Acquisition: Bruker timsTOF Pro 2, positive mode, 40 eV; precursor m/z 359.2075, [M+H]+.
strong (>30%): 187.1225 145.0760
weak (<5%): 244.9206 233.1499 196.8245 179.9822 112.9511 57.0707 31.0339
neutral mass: 358.2005
formula: C19H26N4O3
diagnostic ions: 57.0707 = butyl cation
groups: amide, tertiary amine, pyridine, pyrrolidine
smiles: CCc1noc(C)c1CN1CCC(Oc2ccnc(CNC(C)=O)c2)C1
